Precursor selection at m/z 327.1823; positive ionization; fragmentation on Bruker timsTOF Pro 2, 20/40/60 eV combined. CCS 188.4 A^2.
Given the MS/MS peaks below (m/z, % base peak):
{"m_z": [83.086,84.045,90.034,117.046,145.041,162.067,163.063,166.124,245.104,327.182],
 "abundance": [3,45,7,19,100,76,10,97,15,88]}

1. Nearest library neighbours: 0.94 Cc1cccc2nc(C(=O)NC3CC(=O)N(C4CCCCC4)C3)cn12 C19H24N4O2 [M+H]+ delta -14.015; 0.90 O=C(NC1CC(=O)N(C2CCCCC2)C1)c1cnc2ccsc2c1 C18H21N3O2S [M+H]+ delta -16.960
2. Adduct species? [M+H]+
3. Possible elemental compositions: C18H22N4O2 (+2.3 ppm), C18H30OS2 (+3.7 ppm), C13H23ClN8 (+4.9 ppm), C14H28ClFN2O3 (-6.8 ppm); 33 CHNOPSFCl formulas within 10 ppm
4. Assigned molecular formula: C18H22N4O2
5. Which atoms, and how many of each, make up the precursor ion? C18H23N4O2+
6. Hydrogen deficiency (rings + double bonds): 10
7. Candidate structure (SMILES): O=C(NC1CC(=O)N(C2CCCCC2)C1)c1cn2ccccc2n1
